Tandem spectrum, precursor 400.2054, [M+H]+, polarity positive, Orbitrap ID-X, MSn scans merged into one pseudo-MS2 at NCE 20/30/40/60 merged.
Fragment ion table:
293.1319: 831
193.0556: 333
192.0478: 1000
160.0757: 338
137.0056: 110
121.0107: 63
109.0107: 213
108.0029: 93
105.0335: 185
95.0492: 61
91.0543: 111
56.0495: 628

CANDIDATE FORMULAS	C22H29N3O2S (+0.2 ppm), C14H25N9O5 (+0.6 ppm), C12H27F2N9O2S (+1.2 ppm), C15H32ClFN5O2P (+3.8 ppm), C13H29N5O9 (+4.0 ppm); 37 CHNOPSFCl formulas within 5 ppm
FORMULA	C22H29N3O2S
SMILES	O=C(CSc1ccccc1C(=O)N(C)CCN(C)c1ccccc1)NC(C)C
